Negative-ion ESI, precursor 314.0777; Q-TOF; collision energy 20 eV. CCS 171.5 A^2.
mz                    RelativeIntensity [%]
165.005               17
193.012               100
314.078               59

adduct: [M-H]-
neutral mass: 315.0842
candidate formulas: C16H14FN3OS (+2.6 ppm), C16H17N3S2 (-4.5 ppm), C13H12F3N3O3 (+6.0 ppm), C13H18NO6P (-7.0 ppm), C9H11F2N9S (+7.5 ppm); 54 CHNOPSFCl formulas within 10 ppm
formula: C16H14FN3OS
precursor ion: C16H13FN3OS-
groups: methoxy; thioether; benzene ring; aryl fluoride
smiles: COc1cccc(CSc2nnc(-c3ccccc3F)[nH]2)c1
